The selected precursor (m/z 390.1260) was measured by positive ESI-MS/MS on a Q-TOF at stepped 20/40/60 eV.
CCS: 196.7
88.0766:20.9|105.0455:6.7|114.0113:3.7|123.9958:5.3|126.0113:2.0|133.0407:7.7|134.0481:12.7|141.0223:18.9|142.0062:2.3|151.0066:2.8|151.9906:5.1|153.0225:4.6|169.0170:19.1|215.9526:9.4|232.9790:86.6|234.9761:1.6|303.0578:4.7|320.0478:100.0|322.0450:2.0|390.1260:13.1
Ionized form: [M+H]+
Composition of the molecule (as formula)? C16H24ClN3O4S
rdbe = 6
Substructures: amide; methoxy; aniline nitrogen; sulfonamide; benzene ring; aryl chloride
Give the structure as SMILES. CCC(C)(C)NC(=O)c1ccc(NS(=O)(=O)N2CC(OC)C2)cc1Cl
